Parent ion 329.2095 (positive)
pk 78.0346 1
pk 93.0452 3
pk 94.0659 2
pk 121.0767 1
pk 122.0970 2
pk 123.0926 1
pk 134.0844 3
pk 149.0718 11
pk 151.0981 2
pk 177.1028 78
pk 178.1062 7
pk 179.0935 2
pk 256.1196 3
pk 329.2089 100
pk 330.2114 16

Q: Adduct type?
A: [M+H]+
Q: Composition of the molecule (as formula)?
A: C17H24N6O
Q: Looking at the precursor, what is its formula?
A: C17H25N6O+
Q: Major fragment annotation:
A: 256.1196 C13H14N5O+, 177.1028 C10H13N2O+, 149.0718 C8H9N2O+
Q: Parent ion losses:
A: C4H11N (diethylamine) to 256.1196
Q: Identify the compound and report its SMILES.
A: c12nnc(CC)n1CCN(C(=O)c1ccc(N(CC)CC)nc1)C2
Q: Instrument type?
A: Bruker timsTOF Pro 2
Q: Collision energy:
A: 20/40/60 eV combined
Q: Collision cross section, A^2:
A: 188.5
